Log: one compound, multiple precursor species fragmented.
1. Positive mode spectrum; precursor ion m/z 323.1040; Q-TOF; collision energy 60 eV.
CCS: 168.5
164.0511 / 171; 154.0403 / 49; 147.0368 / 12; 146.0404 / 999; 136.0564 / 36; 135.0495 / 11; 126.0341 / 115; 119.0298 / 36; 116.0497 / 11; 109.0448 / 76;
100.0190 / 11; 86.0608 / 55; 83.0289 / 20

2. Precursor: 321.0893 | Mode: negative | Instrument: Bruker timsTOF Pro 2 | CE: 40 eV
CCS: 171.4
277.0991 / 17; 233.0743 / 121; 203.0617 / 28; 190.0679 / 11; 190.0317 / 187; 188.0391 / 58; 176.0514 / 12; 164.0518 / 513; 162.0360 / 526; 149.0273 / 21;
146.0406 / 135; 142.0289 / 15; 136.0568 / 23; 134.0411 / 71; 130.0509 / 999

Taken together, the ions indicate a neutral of 322.0967 from 323.1040 as [M+H]+, 322.0966 from 321.0893 as [M-H]-.
Molecular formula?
C15H15FN2O5
Identify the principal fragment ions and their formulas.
from the [M-H]- precursor, 190.0317 C10H5FNO2-; 164.0518 C9H7FNO-; 162.0360 C9H5FNO-; 146.0406 C9H5FN-; 130.0509 C5H8NO3-
Give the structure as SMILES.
O=C1CC(C(=O)N2CCOC(C(=O)O)C2)c2ccc(F)cc2N1
